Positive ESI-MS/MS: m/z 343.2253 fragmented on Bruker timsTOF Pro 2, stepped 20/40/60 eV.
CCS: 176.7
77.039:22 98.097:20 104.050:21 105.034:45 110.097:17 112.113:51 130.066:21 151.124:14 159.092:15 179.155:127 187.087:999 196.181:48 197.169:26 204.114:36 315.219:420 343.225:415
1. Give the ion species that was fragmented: [M+H]+
2. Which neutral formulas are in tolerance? C15H27FN6O2 (+0.2 ppm), C18H26N6O (+3.5 ppm), C10H30N8O3S (+5.5 ppm); 25 CHNOPSFCl formulas within 10 ppm
3. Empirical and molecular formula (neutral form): C18H26N6O
4. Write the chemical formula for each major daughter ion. 179.155 C11H19N2+, 112.113 C7H14N+, 105.034 C7H5O+
5. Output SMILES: CC1CCCN(C(=O)CCCn2nnc(-c3ccccc3)n2)C1CN
